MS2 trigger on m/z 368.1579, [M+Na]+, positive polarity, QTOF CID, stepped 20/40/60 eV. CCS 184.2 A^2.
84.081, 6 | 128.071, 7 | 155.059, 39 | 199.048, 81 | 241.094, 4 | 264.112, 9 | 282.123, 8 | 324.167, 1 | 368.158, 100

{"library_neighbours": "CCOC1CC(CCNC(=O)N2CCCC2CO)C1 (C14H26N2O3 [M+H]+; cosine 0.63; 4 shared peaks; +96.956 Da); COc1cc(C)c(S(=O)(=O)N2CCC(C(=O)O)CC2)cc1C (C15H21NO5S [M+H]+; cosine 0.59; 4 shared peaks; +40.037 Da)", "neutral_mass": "345.1689", "formula": "C18H23N3O4", "fragments": "282.123 C16H16N3O2+; 199.048 C9H8N2NaO2+; 155.059 C8H8N2Na+; 128.071 C6H10NO2+; 84.081 C5H10N+", "diagnostic_ions": "84.081 = tetrahydropyridinium (piperidine type)", "rdbe": "9", "name": "propan-2-yl 4-{5-methylimidazo[1,2-a]pyridine-2-carbonyloxy}piperidine-1-carboxylate", "smiles": "Cc1cccc2nc(C(=O)OC3CCN(C(=O)OC(C)C)CC3)cn12"}
